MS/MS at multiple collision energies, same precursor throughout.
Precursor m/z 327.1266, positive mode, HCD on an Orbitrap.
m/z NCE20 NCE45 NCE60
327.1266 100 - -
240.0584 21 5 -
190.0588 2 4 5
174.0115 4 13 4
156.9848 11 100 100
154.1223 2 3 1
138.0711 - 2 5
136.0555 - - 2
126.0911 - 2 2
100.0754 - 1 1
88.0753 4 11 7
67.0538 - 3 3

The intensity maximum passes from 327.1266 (C16H21ClFN2O2+) at low energy to 156.9848 (C7H3ClFO+) at high energy.
Q: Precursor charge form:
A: [M+H]+
Q: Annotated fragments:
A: 240.0584 C12H12ClFNO+; 174.0115 C7H6ClFNO+; 156.9848 C7H3ClFO+; 88.0753 C4H10NO+
Q: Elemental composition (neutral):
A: C16H20ClFN2O2
Q: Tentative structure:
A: C1CN(C2(CNC(=O)c3c(F)cccc3Cl)CCC2)CCO1
